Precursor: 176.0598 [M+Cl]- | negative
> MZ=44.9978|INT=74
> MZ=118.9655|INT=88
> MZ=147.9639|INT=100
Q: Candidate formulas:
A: C6H11N3O (+1.3 ppm)
Q: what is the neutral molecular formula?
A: C6H11N3O
Q: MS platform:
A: Orbitrap ID-X
Q: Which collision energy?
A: NCE 30
